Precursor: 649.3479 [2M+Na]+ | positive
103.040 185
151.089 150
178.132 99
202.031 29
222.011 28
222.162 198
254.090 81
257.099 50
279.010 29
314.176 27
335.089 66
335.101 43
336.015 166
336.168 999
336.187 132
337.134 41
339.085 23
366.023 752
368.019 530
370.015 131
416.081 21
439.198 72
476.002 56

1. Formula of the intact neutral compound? C18H23N3O2
2. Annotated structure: n1c(C2CCCCC2)noc1CCCNC(=O)c1ccccc1
3. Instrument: Bruker timsTOF Pro 2
4. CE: stepped 20/40/60 eV
5. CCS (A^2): 239.0
